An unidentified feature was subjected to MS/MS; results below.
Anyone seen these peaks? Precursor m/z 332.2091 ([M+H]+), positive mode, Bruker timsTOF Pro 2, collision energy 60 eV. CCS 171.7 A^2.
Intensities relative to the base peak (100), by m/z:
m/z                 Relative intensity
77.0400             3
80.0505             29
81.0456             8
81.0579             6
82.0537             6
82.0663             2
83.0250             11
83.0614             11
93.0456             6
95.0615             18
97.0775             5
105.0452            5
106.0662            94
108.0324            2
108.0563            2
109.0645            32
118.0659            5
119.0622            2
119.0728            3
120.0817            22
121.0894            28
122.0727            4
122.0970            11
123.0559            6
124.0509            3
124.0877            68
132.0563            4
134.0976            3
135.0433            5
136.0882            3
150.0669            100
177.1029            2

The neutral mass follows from [M+H]+ as 332.2091 - 1.0073 = 331.2018 Da.
Within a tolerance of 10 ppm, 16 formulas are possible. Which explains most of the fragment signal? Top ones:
C14H26FN5O3 -0.4 ppm, 76%
C17H25N5O2 +3.0 ppm, 99%
C12H26ClN9 +5.6 ppm, 94%
C12H23F2N9 -7.9 ppm, 94%
The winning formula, C17H25N5O2, shows a +3.0 ppm deviation and RDBE 8.
MS2 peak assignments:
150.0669 C7H8N3O+, loss of C10H18N2O
124.0877 C6H10N3+, loss of C11H16N2O2
122.0970 C8H12N+, loss of C9H14N4O2
121.0894 C8H11N+, loss of C9H15N4O2
120.0817 C8H10N+, loss of C9H16N4O2
106.0662 C7H8N+, loss of C10H18N4O2
95.0615 C5H7N2+, loss of C12H19N3O2
83.0614 C4H7N2+, loss of C13H19N3O2
80.0505 C5H6N+, loss of C12H20N4O2
Explained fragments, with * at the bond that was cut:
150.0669 *CCc1cc(NC(*)=O)n(C)n1
124.0877 *CCc1cc(N*)n(C)n1
122.0970 *C(C)(C)c1ccncc1
121.0894 *C(C)(C)c1ccncc1
Hence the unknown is O=C(NCC(C)(C)c1ccncc1)Nc1cc(CCOC)nn1C, corresponding to C17H25N5O2.
